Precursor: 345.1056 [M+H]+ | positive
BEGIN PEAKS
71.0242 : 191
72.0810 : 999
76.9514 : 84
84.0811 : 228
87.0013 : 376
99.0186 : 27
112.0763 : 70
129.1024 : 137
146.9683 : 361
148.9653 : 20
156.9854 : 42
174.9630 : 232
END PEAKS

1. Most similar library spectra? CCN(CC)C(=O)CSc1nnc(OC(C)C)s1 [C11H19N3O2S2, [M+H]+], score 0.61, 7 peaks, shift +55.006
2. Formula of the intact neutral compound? C13H20N4O3S2
3. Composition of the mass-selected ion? C13H21N4O3S2+
4. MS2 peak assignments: 174.9630 C4H3N2O2S2+, 146.9683 C3H3N2OS2+, 87.0013 C2H3N2S+, 84.0811 C5H10N+, 72.0810 C4H10N+
5. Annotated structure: CC(C)Oc1nnc(SCC(=O)NCC(=O)N2CCCC2)s1
6. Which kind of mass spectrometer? Bruker timsTOF Pro 2
7. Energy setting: 60 eV
8. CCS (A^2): 180.7
